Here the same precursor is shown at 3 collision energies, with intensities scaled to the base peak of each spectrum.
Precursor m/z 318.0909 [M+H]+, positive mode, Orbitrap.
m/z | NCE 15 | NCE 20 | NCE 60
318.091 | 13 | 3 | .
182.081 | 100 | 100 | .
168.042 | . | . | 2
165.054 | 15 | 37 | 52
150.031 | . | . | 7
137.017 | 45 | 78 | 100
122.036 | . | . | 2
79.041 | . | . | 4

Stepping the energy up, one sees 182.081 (C9H12NO3+) lose its lead to 137.017 (C6H5N2S+).
1. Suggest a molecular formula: C15H15N3O3S
2. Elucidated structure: COc1cccc(OC)c1C(=O)NC(=S)Nc1cccnc1
3. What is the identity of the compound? 2,6-dimethoxy-N-(pyridin-3-ylcarbamothioyl)benzamide
